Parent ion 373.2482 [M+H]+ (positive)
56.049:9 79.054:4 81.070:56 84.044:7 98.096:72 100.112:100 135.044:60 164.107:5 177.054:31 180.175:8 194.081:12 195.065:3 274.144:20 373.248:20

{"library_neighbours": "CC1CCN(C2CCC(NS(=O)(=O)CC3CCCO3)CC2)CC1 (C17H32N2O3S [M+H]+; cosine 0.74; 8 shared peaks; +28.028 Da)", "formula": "C22H32N2O3", "groups": "amide, tertiary amine, benzene ring, piperidine", "smiles": "CC1CCN(C2CCC(NC(=O)CC3COc4ccccc4O3)CC2)CC1", "instrument": "Orbitrap ID-X", "collision_energy": "NCE 45"}
